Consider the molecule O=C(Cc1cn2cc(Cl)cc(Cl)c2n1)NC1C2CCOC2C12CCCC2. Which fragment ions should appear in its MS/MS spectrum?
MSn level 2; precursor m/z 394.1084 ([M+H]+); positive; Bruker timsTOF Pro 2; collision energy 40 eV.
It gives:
Dominant [> 30 %]:
79.054 [C6H7+]; 81.070 [C6H9+]; 83.049 [C5H7O+]; 91.055 [C7H7+]; 105.070 [C8H9+]; 107.086 [C8H11+]; 151.112 [C10H15O+]; 198.983 [C8H5Cl2N2+]
Intermediate [5–30 %]:
67.054 [C5H7+]; 93.070 [C7H9+]; 95.086 [C7H11+]; 109.065 [C7H9O+]; 121.102 [C9H13+]; 133.102 [C10H13+]; 226.978 [C9H5Cl2N2O+]; 244.005 [C9H8Cl2N3O+]; 394.110 [C19H22Cl2N3O2+]
